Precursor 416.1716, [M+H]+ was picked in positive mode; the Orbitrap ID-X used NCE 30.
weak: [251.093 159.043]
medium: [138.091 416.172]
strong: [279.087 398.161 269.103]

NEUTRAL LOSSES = H2O (water) to 398.161
FORMULA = C23H21N5O3
NAME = 3-{[(4-ETHOXYPHENYL)CARBAMOYL]METHYL}-N-PHENYL-[1,2,4]TRIAZOLO[4,3-A]PYRIDINE-6-CARBOXAMIDE
SMILES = CCOc1ccc(NC(=O)Cc2nnc3ccc(C(=O)Nc4ccccc4)cn23)cc1
